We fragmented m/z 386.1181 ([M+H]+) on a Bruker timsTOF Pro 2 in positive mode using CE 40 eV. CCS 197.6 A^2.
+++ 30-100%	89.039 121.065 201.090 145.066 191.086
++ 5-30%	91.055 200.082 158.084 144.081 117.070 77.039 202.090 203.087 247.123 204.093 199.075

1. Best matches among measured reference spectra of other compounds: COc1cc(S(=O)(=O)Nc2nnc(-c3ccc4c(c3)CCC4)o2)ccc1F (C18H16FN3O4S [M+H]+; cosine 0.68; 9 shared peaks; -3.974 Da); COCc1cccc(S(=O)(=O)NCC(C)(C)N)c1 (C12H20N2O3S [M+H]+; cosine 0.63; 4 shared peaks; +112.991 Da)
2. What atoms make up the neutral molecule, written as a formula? C19H19N3O4S
3. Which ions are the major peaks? 200.082 C11H10N3O+, 158.084 C10H10N2+, 121.065 C8H9O+, 117.070 C9H9+, 91.055 C7H7+, 89.039 C7H5+, 77.039 C6H5+
4. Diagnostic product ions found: 91.055 = benzyl/tropylium, 77.039 = phenyl
5. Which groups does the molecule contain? methoxy, sulfonamide, benzene ring
6. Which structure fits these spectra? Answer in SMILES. COCc1cccc(S(=O)(=O)Nc2nnc(-c3ccc4c(c3)CCC4)o2)c1
